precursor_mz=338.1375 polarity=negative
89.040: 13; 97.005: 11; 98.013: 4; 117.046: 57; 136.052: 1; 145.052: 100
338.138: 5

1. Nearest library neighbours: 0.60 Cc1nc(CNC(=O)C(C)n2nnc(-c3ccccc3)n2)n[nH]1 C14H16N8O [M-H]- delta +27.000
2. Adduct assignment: [M-H]-
3. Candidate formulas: C16H17N7O2 (+1.2 ppm), C12H22FN3O7 (+1.8 ppm), C15H22ClN5O2 (-4.2 ppm), C20H21NO4 (-6.7 ppm); 48 CHNOPSFCl formulas within 10 ppm
4. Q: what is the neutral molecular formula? C16H17N7O2
5. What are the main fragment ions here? 145.052 C7H5N4-
6. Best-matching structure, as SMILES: CC(C(=O)NCc1nc(C2CC2)no1)n1nnc(-c2ccccc2)n1
7. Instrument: Bruker timsTOF Pro 2
8. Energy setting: stepped 20/40/60 eV
9. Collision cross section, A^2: 190.0
